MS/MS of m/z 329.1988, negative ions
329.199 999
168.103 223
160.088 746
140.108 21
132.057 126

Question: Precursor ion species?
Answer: [M-H]-
Question: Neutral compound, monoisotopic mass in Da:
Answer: 330.2056
Question: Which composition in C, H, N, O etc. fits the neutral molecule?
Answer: C18H26N4O2
Question: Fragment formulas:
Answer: 168.103 C9H14NO2-; 160.088 C9H10N3-; 132.057 C7H6N3-
Question: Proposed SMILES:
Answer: CCn1c(NC(=O)CCCNC(=O)C(C)(C)C)nc2ccccc21
Question: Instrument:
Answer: Bruker timsTOF Pro 2
Question: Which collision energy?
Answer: 20 eV
Question: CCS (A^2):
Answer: 185.7
